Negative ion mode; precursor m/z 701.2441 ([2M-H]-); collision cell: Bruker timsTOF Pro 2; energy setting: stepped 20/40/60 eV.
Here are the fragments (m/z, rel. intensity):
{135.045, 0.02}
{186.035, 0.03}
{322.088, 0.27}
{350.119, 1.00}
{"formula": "C16H21N3O4S", "precursor_ion": "C32H41N6O8S2-", "smiles": "O=S(=O)(c1cn(CC)c(C)n1)N1CCOC(c2cccc(O)c2)C1"}
